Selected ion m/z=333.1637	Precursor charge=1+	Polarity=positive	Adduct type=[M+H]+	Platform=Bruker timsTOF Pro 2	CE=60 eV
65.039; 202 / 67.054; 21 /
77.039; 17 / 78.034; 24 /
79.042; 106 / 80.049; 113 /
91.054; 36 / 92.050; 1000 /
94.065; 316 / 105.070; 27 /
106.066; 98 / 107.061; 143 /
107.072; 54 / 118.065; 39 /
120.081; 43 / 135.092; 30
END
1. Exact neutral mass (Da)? 332.1558
2. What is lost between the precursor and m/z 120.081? C10H15NO2S
3. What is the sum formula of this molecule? C18H24N2O2S
4. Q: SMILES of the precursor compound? c1ccncc1CNCCS(=O)(=O)c1ccc(C(C)(C)C)cc1
